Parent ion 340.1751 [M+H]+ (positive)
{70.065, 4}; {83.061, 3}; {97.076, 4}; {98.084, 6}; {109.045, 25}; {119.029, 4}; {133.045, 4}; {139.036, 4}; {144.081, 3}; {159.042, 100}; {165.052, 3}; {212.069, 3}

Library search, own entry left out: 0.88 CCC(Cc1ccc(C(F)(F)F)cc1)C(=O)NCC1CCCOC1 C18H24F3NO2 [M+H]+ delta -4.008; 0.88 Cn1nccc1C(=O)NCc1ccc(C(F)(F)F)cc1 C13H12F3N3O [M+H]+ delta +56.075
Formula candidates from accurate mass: C16H20F3N5 (+2.2 ppm), C18H29NOS2 (-3.6 ppm), C10H22F5N5O2 (-4.5 ppm), C9H23FN9O2P (-5.3 ppm), C16H26N3O3P (-9.9 ppm); 30 CHNOPSFCl formulas within 10 ppm
Neutral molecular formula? C16H20F3N5
Give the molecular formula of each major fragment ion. 159.042 C8H6F3+, 119.029 C8H4F+, 109.045 C7H6F+, 98.084 C5H10N2+, 70.065 C4H8N+
Connectivity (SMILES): c1(CN2CCN(Cc3cnnn3C)CC2)ccc(C(F)(F)F)cc1
Name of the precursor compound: 1-[(1-methyl-1H-1,2,3-triazol-5-yl)methyl]-4-{[4-(trifluoromethyl)phenyl]methyl}piperazine
MS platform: Bruker timsTOF Pro 2
Energy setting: 60 eV
Collision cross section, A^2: 188.2
